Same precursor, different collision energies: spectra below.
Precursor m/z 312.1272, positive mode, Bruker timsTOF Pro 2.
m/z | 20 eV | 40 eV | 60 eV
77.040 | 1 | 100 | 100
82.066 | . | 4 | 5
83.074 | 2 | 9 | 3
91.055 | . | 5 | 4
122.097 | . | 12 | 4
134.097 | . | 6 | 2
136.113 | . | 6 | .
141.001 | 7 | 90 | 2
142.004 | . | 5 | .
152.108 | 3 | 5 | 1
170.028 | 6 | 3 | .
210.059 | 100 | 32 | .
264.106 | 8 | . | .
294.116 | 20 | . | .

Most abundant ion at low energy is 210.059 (C10H12NO2S+); at high energy it is 77.040 (C6H5+).
Adduct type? [M+H]+. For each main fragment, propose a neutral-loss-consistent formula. 294.116 C15H20NO3S+; 210.059 C10H12NO2S+; 141.001 C6H5O2S+; 122.097 C8H12N+; 77.040 C6H5+. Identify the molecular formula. C15H21NO4S. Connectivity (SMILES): O=S(=O)(c1ccccc1)N1CCCC1C1COCCC1O.
